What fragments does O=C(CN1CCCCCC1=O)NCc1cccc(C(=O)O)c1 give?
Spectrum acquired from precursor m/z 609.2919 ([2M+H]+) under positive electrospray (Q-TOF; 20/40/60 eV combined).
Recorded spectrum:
305.1506	100 <C16H21N2O4+>
154.0867	58 <C8H12NO2+>
126.0917	26 <C7H12NO+>
98.0974	9 <C6H12N+>
CCS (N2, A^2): 229.0
